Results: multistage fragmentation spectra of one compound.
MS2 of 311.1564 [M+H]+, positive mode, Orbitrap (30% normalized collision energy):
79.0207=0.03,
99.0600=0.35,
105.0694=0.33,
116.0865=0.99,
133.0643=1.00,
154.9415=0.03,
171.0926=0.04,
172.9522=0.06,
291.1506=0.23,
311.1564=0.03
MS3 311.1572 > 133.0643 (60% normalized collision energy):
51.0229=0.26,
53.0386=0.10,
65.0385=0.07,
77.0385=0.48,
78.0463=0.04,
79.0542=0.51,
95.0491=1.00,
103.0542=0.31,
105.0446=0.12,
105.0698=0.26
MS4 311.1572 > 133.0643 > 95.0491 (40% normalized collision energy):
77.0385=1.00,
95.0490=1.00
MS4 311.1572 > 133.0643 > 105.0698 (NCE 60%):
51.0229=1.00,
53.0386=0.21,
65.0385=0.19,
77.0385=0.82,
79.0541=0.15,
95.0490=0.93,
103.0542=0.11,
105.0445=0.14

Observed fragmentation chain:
C16H21F2N2O2+ -(C7H12F2N2O)-> C9H9O+ -(C3H2)-> C6H7O+
C16H21F2N2O2+ -(C7H12F2N2O)-> C9H9O+ -(CO)-> C8H9+
{"formula": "C16H20F2N2O2", "smiles": "O=C(NCc1ccc2c(c1)COC2)NC1CCC(F)(F)CC1"}
